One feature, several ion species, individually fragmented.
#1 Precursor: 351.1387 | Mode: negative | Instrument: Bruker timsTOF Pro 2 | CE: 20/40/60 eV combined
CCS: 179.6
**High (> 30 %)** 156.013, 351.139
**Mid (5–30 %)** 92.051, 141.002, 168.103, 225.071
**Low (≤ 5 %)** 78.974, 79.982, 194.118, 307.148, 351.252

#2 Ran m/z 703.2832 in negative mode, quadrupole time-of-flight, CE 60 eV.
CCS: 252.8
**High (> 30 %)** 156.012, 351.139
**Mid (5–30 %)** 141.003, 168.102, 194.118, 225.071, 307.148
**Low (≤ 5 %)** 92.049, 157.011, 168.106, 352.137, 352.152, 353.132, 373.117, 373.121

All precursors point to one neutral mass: 352.1460 from 351.1387 as [M-H]-; 352.1452 from 703.2832 as [2M-H]-.
Formula	C17H24N2O4S
Fragments	from the [2M-H]- precursor, 307.148 C16H23N2O2S-; 194.118 C11H16NO2-; 168.102 C9H14NO2-; 156.012 C6H6NO2S-
Smiles	O=C(O)C1CC2CCCCC2N1CCNS(=O)(=O)c1ccccc1
